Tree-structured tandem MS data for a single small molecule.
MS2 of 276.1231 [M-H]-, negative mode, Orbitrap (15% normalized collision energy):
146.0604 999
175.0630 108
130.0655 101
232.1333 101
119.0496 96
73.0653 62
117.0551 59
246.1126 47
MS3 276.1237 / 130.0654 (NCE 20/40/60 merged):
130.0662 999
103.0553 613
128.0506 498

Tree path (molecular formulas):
C15H18NO4-, minus C6H10O4 gives C9H8N-
formula: C15H19NO4
smiles: CC(C)(C)OC(=O)N1CCc2ccccc2C1C(=O)O
